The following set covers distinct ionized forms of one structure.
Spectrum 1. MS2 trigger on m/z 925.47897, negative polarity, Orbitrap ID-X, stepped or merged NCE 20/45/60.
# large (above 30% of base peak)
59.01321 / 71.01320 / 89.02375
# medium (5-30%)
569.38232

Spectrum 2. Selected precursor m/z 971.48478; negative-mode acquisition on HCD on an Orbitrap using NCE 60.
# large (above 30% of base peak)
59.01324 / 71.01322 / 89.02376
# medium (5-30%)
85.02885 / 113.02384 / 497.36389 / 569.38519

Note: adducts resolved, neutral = 926.4862 from 925.47897 as [M-H]-, 926.4866 from 971.48478 as [M+HCOO]-.
{"formula": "C47H74O18", "fragments": "from the [M-H]- precursor, 89.02375 C3H5O3-; 71.01320 C3H3O2-; 59.01321 C2H3O2-", "class": "Organic oxygen compounds > Organooxygen compounds", "smiles": "CC1(C)CCC2(C(=O)O)CCC3(C)C(=CCC4C5(C)CCC(OC6OC(C(=O)OC7OC(CO)C(O)C(O)C7O)C(OC7OC(CO)C(O)C7O)C(O)C6O)C(C)(C)C5CCC43C)C2C1", "name": "Chikusetsusaponin-Ib"}
